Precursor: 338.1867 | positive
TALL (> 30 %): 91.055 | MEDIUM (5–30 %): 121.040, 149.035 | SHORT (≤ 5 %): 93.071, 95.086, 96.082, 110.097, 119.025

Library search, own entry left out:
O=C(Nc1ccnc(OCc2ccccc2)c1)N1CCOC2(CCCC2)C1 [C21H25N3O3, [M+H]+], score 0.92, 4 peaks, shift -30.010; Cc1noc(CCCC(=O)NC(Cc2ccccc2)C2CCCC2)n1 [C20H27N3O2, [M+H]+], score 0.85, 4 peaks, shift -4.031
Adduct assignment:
[M+H]+
Formulas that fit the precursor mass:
C20H23N3O2 (+1.2 ppm), C14H29Cl2N5 (-1.7 ppm), C12H27N5O4S (+3.1 ppm), C19H28ClNO2 (-4.3 ppm); 30 CHNOPSFCl formulas within 10 ppm
What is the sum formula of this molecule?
C20H23N3O2
What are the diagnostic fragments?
91.055 = benzyl/tropylium
Rings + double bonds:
11
In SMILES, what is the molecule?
O=C(Nc1ccnc(OCc2ccccc2)c1)N1CCCC2(CC2)C1
Exam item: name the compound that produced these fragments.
N-[2-(benzyloxy)pyridin-4-yl]-5-azaspiro[2.5]octane-5-carboxamide
MS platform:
Bruker timsTOF Pro 2
Which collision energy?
60 eV
CCS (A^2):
187.2
